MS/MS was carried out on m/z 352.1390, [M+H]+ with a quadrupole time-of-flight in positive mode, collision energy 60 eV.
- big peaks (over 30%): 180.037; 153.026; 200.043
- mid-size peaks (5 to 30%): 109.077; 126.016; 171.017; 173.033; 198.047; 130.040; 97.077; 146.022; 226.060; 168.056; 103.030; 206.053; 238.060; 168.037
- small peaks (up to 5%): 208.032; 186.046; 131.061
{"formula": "C16H16F3N5O", "smiles": "Cc1c(C2OCCC2Nc2nc(C(F)(F)F)ccc2C#N)cnn1C"}
